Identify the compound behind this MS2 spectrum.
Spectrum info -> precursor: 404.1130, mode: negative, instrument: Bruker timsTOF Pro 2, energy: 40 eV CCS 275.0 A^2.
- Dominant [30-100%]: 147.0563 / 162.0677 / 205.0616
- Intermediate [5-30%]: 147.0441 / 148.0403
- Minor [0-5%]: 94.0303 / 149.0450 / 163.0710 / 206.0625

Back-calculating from [M+Cl]-, 404.1130 - 34.9694 yields a neutral mass of 369.1436 Da.
Of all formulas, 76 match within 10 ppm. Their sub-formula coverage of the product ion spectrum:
C18H19N5O4 -0.3 ppm, 100%
C13H20ClN9O2 +2.0 ppm, 100%
C12H20N9O3P +2.5 ppm, 100%
C15H20FN5O5 -3.4 ppm, 100%
C11H16F5N9 -3.5 ppm, 100%
Fragment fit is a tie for C18H19N5O4 and C11H16F5N9. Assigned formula C18H19N5O4 (-0.3 ppm, RDBE 12).
Consistent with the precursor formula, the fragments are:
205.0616 C10H9N2O3-, loss of C8H10ClN3O
162.0677 C8H8N3O-, loss of C10H11ClN2O3
148.0403 C8H6NO2-, loss of C10H13ClN4O2
147.0563 C8H7N2O-, loss of C10H12ClN3O3
Here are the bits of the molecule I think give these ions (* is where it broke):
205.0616 *C(=O)NCc1cccc(OCC(N)=O)c1
162.0677 *Nc1cc(-c2ccco2)nn1C
148.0403 *c1cccc(OCC(N)=O)c1
147.0563 *c1cc(-c2ccco2)nn1C
So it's Cn1nc(-c2ccco2)cc1NC(=O)NCc1cccc(OCC(N)=O)c1, which fits C18H19N5O4.
